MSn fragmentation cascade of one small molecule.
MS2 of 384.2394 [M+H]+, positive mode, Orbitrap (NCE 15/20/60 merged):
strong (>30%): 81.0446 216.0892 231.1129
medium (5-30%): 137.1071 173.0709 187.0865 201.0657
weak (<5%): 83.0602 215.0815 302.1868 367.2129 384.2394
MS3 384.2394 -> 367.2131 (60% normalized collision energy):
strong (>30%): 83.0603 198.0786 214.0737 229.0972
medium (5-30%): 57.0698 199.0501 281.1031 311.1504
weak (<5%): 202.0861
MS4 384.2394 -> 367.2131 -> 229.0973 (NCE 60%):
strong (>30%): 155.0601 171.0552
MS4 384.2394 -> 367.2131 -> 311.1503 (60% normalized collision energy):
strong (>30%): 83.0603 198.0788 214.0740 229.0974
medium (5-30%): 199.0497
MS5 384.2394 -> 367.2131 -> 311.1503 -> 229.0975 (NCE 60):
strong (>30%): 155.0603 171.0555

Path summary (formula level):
C21H30N5O2+ -(H3N)-> C21H27N4O2+ -(C8H14N2)-> C13H13N2O2+
C21H30N5O2+ -(H3N)-> C21H27N4O2+ -(C4H8)-> C17H19N4O2+ -(C4H6N2)-> C13H13N2O2+
Formula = C21H29N5O2
Smiles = COc1cc(OC)cc(C(NCc2cnn(C(C)(C)C)c2)c2nccn2C)c1
